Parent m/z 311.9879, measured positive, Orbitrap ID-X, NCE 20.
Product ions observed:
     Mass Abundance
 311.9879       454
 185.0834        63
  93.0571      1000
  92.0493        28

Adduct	[M+H]+
Formula	C12H10INO
Name	3-(4-iodophenoxymethyl)pyridine
Smiles	c1ncccc1COc1ccc(I)cc1
